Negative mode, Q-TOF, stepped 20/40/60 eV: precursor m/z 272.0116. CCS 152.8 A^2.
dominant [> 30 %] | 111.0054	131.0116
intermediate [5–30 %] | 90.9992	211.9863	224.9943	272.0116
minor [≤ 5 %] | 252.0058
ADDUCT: [M-H]-
FORMULA: C10H6F3N3OS
SMILES: Cc1nsc(NC(=O)c2c(F)ccc(F)c2F)n1
